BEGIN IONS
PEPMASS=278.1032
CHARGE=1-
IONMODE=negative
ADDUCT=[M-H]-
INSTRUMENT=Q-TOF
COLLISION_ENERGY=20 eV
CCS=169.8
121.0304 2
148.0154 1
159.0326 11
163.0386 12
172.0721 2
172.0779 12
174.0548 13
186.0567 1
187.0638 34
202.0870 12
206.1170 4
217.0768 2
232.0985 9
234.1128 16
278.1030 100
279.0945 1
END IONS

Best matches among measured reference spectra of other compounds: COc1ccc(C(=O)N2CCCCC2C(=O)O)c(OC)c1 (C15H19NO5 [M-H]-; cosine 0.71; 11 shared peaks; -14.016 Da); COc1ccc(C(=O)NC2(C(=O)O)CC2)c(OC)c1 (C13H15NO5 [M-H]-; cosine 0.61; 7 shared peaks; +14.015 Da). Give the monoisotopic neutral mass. 279.1107. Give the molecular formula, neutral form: C14H17NO5. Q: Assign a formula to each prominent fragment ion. 234.1128 C13H16NO3-, 187.0638 C11H9NO2-, 174.0548 C10H8NO2-, 172.0779 C11H10NO-, 163.0386 C9H7O3-. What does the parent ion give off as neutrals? CO2 (carbon dioxide) to 234.1128. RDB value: 7. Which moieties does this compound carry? carboxylic acid, amide, methoxy, benzene ring, pyrrolidine. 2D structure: c1cc(C(=O)N2CCCC2C(=O)O)c(OC)cc1OC. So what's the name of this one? 1-(2,4-dimethoxybenzoyl)pyrrolidine-2-carboxylic acid.
